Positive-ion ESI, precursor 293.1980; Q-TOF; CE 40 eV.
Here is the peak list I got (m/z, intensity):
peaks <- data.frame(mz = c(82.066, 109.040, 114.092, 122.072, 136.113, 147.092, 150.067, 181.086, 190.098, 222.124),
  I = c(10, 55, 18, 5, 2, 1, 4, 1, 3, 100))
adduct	[M+H]+
neutral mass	292.1899
fragments	222.124 C11H16N3O2+, 122.072 C6H8N3+, 114.092 C6H12NO+, 109.040 C5H5N2O+, 82.066 C5H8N+
neutral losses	C4H9N (pyrrolidine) to 222.124
formula	C15H24N4O2
smiles	COC1CC(CN2CCCC2)N(C(=O)c2cn[nH]c2C)C1
